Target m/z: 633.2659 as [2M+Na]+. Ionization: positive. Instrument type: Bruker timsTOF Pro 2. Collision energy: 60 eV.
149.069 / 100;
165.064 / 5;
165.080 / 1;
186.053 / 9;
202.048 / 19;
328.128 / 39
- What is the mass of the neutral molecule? 305.1376
- Determine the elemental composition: C15H19N3O4
- Give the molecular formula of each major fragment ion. 328.128 C15H19N3NaO4+
- Please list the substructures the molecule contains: amide, methoxy, benzene ring
- Which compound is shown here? N-[4-(3,4-dimethoxyphenyl)-1,2,5-oxadiazol-3-yl]pentanamide
- Which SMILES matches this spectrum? CCCCC(=O)Nc1nonc1-c1ccc(OC)c(OC)c1
